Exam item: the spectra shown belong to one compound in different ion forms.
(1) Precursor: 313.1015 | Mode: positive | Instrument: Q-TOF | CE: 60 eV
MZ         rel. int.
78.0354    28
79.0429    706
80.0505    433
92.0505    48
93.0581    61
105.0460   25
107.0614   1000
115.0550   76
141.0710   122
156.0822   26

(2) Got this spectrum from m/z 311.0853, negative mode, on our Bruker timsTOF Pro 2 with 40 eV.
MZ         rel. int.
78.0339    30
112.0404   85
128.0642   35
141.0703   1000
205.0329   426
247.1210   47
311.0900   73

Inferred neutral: 312.0942 from 313.1015 as [M+H]+, 312.0926 from 311.0853 as [M-H]-
Molecular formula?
C17H16N2O2S
Which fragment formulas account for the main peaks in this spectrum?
from the [M+H]+ precursor, 141.0710 C11H9+; 107.0614 C6H7N2+; 93.0581 C6H7N+; 80.0505 C5H6N+; 79.0429 C5H5N+
Elucidated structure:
Cc1ccc2cc(S(=O)(=O)NCc3cccnc3)ccc2c1
